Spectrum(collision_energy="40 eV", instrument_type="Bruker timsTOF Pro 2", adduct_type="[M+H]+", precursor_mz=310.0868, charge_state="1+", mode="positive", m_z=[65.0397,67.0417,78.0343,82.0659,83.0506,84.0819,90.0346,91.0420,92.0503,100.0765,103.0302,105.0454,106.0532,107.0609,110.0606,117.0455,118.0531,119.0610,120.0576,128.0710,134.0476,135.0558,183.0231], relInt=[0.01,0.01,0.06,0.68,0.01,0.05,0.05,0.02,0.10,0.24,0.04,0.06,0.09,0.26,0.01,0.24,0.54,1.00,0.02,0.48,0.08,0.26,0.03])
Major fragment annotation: 128.0710 C6H10NO2+, 119.0610 C7H7N2+, 118.0531 C7H6N2+, 117.0455 C7H5N2+, 105.0454 C6H5N2+, 100.0765 C5H10NO+, 92.0503 C6H6N+, 82.0659 C5H8N+. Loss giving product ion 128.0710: C7H6N2O2S. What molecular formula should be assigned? C13H15N3O4S. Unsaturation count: 8. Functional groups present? carboxylic acid; nitrile; sulfonamide; pyridine; pyrrolidine. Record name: rac-(3R,4R)-1-[(5-cyano-6-methylpyridin-3-yl)sulfonyl]-4-methylpyrrolidine-3-carboxylic acid. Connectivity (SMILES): Cc1ncc(S(=O)(=O)N2CC(C)C(C(=O)O)C2)cc1C#N.
